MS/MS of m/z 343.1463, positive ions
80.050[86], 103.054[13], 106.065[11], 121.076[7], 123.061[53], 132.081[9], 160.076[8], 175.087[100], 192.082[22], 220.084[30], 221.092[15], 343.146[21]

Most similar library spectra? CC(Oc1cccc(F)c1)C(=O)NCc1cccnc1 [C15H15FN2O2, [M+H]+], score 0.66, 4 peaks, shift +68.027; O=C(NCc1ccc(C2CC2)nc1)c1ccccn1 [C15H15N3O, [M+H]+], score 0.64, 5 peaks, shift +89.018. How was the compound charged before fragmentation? [M+H]+. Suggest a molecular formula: C19H19FN2O3. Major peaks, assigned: 220.084 C11H12N2O3+, 192.082 C11H11FNO+, 175.087 C10H11N2O+, 123.061 C8H8F+, 80.050 C5H6N+. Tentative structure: O=C(O)C1CCC(=O)N(CCc2ccc(F)cc2)C1c1ccncc1. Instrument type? Bruker timsTOF Pro 2. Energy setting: 40 eV. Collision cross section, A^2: 178.2.
